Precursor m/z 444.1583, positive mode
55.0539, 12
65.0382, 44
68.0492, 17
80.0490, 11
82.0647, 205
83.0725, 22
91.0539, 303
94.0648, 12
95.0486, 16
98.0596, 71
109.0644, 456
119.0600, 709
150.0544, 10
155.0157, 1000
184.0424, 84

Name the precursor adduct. [M+H]+. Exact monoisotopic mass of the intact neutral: 443.1515. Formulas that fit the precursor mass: C20H27F2N3O2S2 (-0.6 ppm), C22H25N3O5S (-1.1 ppm), C18H28ClF2NO7 (-2.7 ppm), C17H28F3N3O3S2 (-3.1 ppm), C16H28Cl2F5N3O (-4.4 ppm); 110 CHNOPSFCl formulas within 5 ppm. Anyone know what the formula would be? C22H25N3O5S. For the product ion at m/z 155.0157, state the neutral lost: C15H19N3O3. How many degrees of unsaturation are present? 12. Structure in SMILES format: C1CN(S(=O)(=O)c2ccc(C)cc2)CCC1c1nc(-c2cccc(OC)c2OC)no1. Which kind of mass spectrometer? Orbitrap ID-X. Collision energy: NCE 60.
